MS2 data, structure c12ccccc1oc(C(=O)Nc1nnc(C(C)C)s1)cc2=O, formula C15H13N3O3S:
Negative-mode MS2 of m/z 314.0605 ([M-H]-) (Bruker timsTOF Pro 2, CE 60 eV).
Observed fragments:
  (213.031 7)
  (145.030 100)
  (117.034 3)
  (101.040 13)
  (77.040 9)
CCS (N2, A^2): 248.7
